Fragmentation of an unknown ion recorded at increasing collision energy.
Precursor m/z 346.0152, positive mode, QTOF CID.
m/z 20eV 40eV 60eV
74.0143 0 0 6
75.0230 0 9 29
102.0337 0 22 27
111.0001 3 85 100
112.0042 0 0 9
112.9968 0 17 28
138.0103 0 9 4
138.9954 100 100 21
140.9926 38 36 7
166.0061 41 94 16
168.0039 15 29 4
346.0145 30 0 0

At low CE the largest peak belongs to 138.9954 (C7H4ClO+); by high CE, 111.0001 (C6H4Cl+) is largest.
1. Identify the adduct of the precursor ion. [M+H-NH3]+
2. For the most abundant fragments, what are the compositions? 166.0061 C8H5ClNO+, 138.9954 C7H4ClO+, 111.0001 C6H4Cl+, 102.0337 C7H4N+, 75.0230 C6H3+
3. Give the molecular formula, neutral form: C16H12Cl2N4O2
4. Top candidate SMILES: NC(=O)c1ccc(Cl)cc1NCc1noc(-c2cccc(Cl)c2)n1
